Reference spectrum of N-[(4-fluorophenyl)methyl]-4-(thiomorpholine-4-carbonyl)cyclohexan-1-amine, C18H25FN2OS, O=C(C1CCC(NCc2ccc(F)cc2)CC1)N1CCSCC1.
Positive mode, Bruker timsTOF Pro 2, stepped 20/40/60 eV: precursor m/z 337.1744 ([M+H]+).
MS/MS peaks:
79.055:2 81.071:10[C6H9+] 83.030:6 104.054:13[C4H10NS+] 109.046:91[C7H6F+] 212.111:4[C11H18NOS+] 234.129:15[C14H17FNO+] 337.175:100[C18H26FN2OS+]
